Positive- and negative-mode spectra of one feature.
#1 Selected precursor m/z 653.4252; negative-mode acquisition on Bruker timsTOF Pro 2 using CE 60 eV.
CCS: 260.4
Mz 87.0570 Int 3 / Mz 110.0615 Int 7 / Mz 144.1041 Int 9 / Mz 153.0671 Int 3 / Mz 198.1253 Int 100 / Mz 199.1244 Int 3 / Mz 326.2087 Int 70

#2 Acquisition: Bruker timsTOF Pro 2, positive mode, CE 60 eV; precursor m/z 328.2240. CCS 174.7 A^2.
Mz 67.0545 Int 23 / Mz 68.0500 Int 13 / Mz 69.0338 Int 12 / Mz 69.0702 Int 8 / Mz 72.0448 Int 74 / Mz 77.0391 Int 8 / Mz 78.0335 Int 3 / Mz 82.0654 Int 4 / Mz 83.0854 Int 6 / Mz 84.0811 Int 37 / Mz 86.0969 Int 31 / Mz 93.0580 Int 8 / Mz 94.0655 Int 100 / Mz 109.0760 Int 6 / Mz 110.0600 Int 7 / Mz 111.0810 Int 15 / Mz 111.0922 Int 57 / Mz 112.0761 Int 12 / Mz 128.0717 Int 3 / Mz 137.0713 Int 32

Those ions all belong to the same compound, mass 327.2162 from 653.4252 as [2M-H]-; 327.2167 from 328.2240 as [M+H]+.
formula	C16H29N3O4
fragments	from the [M+H]+ precursor, 137.0713 C7H9N2O+, 111.0922 C6H11N2+, 94.0655 C6H8N+, 84.0811 C5H10N+, 72.0448 C3H6NO+
smiles	CCC(CC)(CC(=O)O)NC(=O)C1CCN(C(=O)N(C)C)CC1
name	3-{[1-(dimethylcarbamoyl)piperidin-4-yl]formamido}-3-ethylpentanoic acid
